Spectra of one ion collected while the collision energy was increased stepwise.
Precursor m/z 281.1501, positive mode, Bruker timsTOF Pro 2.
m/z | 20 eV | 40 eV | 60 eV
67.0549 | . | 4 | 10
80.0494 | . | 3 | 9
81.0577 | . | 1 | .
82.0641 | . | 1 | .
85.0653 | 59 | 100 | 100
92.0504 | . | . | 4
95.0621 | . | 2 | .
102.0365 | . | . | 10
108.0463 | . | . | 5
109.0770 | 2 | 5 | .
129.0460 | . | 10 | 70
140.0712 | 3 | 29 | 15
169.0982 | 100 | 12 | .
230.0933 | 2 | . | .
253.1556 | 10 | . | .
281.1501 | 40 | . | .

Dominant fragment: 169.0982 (C8H13N2O2+) at low energy, 85.0653 (C5H9O+) at high energy.
{"adduct": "[M+H]+", "formula": "C14H20N2O4", "smiles": "o1nc(C2CN(C(=O)C3OCCC3C)C2)cc1COC"}
